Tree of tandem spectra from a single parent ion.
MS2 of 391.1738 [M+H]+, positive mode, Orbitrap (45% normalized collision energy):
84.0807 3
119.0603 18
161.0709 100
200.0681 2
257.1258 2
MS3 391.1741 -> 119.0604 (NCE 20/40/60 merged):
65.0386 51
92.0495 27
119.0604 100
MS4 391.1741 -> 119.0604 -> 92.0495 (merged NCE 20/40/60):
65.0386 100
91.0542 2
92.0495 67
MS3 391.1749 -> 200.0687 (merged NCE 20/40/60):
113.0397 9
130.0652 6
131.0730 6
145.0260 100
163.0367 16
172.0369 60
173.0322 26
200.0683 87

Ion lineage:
C20H22F3N4O+ -(C13H15F3N2O)-> C7H7N2+ -(CHN)-> C6H6N+
C20H22F3N4O+ -(C10H13N3O)-> C10H9F3N+
{"formula": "C20H21F3N4O", "smiles": "C(Cn1c(=O)[nH]c2ccccc21)N1CCN(c2cccc(C(F)(F)F)c2)CC1", "name": "Flibanserin"}
